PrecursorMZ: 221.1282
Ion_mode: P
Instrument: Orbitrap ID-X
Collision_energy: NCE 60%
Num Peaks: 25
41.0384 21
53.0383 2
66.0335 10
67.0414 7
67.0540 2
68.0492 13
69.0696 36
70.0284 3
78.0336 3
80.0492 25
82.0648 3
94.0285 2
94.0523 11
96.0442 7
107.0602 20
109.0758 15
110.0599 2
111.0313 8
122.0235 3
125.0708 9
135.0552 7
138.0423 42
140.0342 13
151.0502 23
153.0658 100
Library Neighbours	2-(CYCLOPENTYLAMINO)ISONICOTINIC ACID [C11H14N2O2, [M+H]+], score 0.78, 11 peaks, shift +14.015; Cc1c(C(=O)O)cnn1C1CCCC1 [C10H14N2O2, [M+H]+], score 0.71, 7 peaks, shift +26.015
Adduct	[M+H]+
Formula	C12H16N2O2
Precursor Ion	C12H17N2O2+
Smiles	CN(c1cc(C(=O)O)ccn1)C1CCCC1
